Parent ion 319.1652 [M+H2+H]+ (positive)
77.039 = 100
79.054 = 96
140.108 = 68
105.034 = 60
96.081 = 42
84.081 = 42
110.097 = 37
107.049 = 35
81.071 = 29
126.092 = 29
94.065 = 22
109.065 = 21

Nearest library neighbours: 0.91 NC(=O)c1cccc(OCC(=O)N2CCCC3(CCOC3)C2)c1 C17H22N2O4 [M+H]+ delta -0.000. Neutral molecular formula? C17H20N2O4. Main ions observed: 105.034 C7H5O+, 96.081 C6H10N+, 94.065 C6H8N+, 84.081 C5H10N+, 81.071 C6H9+, 79.054 C6H7+, 77.039 C6H5+. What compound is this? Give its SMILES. CC(=O)N1CCc2cc(C(=O)N3CCC(C)(C(=O)O)C3)ccc21. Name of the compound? 1-(1-acetyl-2,3-dihydro-1H-indole-5-carbonyl)-3-methylpyrrolidine-3-carboxylic acid. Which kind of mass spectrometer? Bruker timsTOF Pro 2. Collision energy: 60 eV. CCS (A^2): 168.9.
